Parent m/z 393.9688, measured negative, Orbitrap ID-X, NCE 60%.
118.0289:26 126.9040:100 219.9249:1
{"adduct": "[M-H]-", "formula": "C14H10IN3O3", "precursor_ion": "C14H9IN3O3-", "name": "2-(2-cyanophenoxy)-N'-[(5-iodo-2-furyl)methylene]acetohydrazide", "smiles": "c1ccc(OCC(=O)NN=Cc2ccc(I)o2)c(C#N)c1"}
